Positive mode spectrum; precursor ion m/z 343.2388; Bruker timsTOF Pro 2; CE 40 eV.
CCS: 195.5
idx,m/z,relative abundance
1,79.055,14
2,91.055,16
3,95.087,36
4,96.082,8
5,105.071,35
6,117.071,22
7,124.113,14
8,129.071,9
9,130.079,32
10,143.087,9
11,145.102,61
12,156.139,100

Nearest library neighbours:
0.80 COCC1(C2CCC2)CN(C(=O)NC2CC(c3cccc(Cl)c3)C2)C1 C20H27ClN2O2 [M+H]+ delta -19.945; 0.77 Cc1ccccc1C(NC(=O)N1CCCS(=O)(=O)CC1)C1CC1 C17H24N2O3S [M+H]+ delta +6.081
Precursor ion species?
[M+H]+
Possible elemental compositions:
C21H30N2O2 (+2.3 ppm), C19H35O3P (-2.5 ppm), C18H34ClF3 (+4.1 ppm), C10H30N8O5 (-7.0 ppm); 21 CHNOPSFCl formulas within 10 ppm
Formula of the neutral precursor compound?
C21H30N2O2
State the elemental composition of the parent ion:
C21H31N2O2+
Which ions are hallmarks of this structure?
91.055 = benzyl/tropylium
Can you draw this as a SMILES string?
COCC1(C2CCC2)CN(C(=O)NC2CC(c3ccccc3C)C2)C1
